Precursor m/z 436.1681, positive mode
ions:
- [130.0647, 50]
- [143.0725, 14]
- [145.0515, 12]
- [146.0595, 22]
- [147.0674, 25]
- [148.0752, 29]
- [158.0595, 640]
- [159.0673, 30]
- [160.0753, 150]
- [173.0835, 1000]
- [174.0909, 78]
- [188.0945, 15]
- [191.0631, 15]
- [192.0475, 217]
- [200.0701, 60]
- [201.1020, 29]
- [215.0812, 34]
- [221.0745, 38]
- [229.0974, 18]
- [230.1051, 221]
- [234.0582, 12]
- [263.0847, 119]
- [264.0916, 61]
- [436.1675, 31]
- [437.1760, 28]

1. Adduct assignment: [M]+
2. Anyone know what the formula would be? C22H24N6O2S
3. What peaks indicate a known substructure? 130.0647 = indolylmethyl (quinolinium)
4. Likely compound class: Azoles / Tetrazoles
5. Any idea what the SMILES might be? CCc1ccccc1-n1nnnc1SCC(=O)NCCc1c[nH]c2cc(OC)ccc12
6. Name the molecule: 2-[1-(2-ethylphenyl)tetrazol-5-yl]sulfanyl-N-[2-(6-methoxy-1H-indol-3-yl)ethyl]acetamide
7. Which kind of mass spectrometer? Orbitrap ID-X
8. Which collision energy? stepped or merged NCE 15/20/60
